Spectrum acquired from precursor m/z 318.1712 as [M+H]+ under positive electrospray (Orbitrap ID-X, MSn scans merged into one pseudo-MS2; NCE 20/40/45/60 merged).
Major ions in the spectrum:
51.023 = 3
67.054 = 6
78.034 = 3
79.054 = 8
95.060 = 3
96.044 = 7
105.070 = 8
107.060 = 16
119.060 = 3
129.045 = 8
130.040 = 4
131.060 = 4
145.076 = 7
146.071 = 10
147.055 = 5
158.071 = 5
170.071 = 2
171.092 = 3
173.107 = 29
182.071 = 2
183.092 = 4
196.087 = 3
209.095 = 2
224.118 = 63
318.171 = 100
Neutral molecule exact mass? 317.1640. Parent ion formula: C19H20N5+. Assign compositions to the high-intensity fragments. 224.118 C14H14N3+, 173.107 C11H13N2+, 107.060 C6H7N2+. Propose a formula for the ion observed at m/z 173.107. C11H13N2+. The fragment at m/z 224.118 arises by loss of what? C5H6N2. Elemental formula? C19H19N5. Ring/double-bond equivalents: 13. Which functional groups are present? benzene ring, pyridine, pyrrolidine. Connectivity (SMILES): N1(c2cnc3ccccc3n2)CCC2CN(c3ccccn3)CC21. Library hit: 2-[5-(pyridin-2-yl)-octahydropyrrolo[3,4-b]pyrrol-1-yl]quinoxaline.
